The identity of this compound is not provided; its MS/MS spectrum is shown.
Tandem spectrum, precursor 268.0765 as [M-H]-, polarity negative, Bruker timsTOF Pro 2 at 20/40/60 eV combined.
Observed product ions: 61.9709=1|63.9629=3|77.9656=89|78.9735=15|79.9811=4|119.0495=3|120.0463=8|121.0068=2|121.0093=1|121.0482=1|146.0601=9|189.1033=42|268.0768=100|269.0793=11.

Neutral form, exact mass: 269.0834
State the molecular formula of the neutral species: C11H15N3O3S
Moieties: amide; sulfonamide; benzene ring; piperazine
Compound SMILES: NS(=O)(=O)N1CCN(C(=O)c2ccccc2)CC1
